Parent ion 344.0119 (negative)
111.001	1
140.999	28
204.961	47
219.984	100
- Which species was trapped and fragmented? [M-H]-
- What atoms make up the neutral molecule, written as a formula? C12H12ClN3O5S
- Which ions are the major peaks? 219.984 C7H7ClNO3S-
- Molecular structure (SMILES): c1cc(OC)c(Cl)cc1S(=O)(=O)Nc1cc(C(=O)O)n(C)n1
- Which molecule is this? 3-(3-chloro-4-methoxybenzenesulfonamido)-1-methyl-1H-pyrazole-5-carboxylic acid
- Instrument: Bruker timsTOF Pro 2
- Which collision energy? 40 eV
- CCS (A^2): 170.2
